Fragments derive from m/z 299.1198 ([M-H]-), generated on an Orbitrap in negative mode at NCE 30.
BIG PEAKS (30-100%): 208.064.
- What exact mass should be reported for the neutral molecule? 300.1263
- Formulas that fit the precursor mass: C7H15F3N8O2 (+0.2 ppm), C8H19F2N6O2P (-1.5 ppm), C20H16N2O (+2.7 ppm), C12H17F5N2O (+3.2 ppm), C10H17FN8S (-3.4 ppm); 21 CHNOPSFCl formulas within 5 ppm
- State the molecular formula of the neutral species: C20H16N2O
- Write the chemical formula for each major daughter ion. 208.064 C13H8N2O-
- Structure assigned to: 2-[4-(benzyloxy)phenyl]-1H-benzimidazole
- Resolved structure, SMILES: c1ccc(COc2ccc(-c3nc4ccccc4[nH]3)cc2)cc1
